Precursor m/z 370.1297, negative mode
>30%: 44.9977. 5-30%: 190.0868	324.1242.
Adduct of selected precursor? [M+HCOO]-
Candidate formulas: C19H19NO4 (+0.3 ppm), C11H20F5NO4 (+0.8 ppm), C12H21F6NS (+4.9 ppm); 22 CHNOPSFCl formulas within 5 ppm
Give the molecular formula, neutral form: C19H19NO4
Exercise: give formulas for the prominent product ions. 324.1242 C19H18NO4-; 190.0868 C11H12NO2-
Which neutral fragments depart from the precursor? CH2O2 (formic acid from the adduct) to 324.1242
Elucidated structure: Cc1cccc(CC(=O)NCC(O)c2ccc(-c3ccco3)o2)c1
Instrument: Orbitrap ID-X
Which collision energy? NCE 15
